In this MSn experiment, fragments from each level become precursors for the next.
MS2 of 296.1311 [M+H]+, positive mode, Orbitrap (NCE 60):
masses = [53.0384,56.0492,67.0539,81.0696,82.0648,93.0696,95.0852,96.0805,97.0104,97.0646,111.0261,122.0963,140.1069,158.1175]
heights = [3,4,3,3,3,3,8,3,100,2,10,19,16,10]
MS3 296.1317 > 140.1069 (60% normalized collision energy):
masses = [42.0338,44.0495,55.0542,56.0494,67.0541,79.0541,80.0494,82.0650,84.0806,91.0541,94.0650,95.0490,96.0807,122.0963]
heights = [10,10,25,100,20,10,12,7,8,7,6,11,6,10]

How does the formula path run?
C15H22NO3S+ -(C7H8O2S)-> C8H14NO+
Formula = C15H21NO3S
Smiles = O=C(O)CCC1CCN(C(=O)CCc2cccs2)CC1
